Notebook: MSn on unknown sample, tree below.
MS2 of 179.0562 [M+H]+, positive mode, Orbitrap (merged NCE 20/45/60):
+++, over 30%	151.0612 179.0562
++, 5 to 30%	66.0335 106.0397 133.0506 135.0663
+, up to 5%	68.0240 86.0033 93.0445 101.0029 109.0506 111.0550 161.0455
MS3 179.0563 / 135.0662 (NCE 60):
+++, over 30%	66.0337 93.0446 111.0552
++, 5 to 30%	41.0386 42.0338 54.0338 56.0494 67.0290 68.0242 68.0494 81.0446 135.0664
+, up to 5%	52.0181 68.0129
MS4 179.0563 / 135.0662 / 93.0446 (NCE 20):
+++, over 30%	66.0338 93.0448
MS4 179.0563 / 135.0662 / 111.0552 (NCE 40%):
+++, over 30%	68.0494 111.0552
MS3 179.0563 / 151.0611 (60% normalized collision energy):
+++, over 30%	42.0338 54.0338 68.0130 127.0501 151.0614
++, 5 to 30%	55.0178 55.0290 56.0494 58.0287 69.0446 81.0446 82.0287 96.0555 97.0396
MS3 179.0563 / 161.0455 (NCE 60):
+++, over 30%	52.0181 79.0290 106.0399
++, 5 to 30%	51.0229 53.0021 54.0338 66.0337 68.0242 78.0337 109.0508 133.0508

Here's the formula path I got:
C7H7N4O2+, minus CO2 gives C6H7N4+, minus CH2N2 gives C5H5N2+
C7H7N4O2+, minus CO gives C6H7N4O+
C7H7N4O2+, minus H2O gives C7H5N4O+
Proposed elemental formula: C7H6N4O2. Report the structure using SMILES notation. Cc1nc2ncnn2cc1C(=O)O.
